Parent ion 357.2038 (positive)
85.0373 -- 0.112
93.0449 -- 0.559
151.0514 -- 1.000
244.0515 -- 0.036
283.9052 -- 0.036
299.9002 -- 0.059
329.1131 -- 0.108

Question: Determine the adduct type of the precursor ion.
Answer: [M+H]+
Question: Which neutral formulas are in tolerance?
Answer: C18H24N6O2 (+1.3 ppm), C23H26F2O (+3.8 ppm), C12H26F2N6O4 (-5.2 ppm), C12H29ClN6O4 (+7.4 ppm), C18H29FN2O2S (+8.8 ppm); 49 CHNOPSFCl formulas within 10 ppm
Question: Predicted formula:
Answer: C18H24N6O2
Question: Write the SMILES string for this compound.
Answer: Cn1cc(C(N)=O)cc1C(=O)N1CCCC1c1nnc2n1CCCCC2
Question: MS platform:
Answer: Bruker timsTOF Pro 2
Question: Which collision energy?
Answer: 60 eV
Question: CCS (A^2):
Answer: 203.5
